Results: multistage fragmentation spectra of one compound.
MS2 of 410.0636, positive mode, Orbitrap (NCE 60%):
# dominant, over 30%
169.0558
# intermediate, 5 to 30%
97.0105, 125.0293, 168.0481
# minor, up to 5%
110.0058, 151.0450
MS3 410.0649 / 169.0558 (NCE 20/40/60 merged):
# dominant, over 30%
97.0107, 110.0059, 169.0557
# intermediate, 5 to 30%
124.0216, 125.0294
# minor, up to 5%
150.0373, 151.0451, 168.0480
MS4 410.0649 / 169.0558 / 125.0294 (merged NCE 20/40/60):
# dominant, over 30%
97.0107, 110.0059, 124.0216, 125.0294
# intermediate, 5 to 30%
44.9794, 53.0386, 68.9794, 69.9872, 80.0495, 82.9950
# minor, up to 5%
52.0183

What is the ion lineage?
C17H17FN3O4S2+, minus C9H6FN2O3S gives C8H11NOS+, minus C2H4O gives C6H7NS+
1. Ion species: [M+H]+
2. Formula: C17H16FN3O4S2
3. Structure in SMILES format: O=c1[nH]ccc2cc(F)c(NS(=O)(=O)c3ccc(N4CCC(O)C4)s3)cc12
